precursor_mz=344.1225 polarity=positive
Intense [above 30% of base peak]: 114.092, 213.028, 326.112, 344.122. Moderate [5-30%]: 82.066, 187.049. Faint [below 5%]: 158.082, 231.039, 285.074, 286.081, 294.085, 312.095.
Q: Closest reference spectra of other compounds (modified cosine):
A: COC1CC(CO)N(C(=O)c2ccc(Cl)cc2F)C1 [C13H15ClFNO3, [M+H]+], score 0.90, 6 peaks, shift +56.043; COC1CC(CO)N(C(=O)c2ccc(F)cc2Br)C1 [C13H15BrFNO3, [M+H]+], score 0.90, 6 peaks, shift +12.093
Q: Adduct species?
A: [M+H]+
Q: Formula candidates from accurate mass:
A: C12H18ClN7O3 (-2.2 ppm), C15H16F3N3O3 (+2.5 ppm), C13H13N9O3 (+3.2 ppm), C14H22N3O3PS (+9.5 ppm); 71 CHNOPSFCl formulas within 10 ppm
Q: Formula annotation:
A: C15H16F3N3O3
Q: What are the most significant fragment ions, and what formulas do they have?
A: 326.112 C15H15F3N3O2+; 213.028 C9H4F3N2O+; 114.092 C6H12NO+
Q: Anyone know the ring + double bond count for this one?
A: 8
Q: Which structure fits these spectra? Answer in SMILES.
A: COC1CC(CO)N(C(=O)c2nc(C(F)(F)F)n3ccccc23)C1
Q: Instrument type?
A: Bruker timsTOF Pro 2
Q: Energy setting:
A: 20 eV
Q: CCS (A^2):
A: 173.3
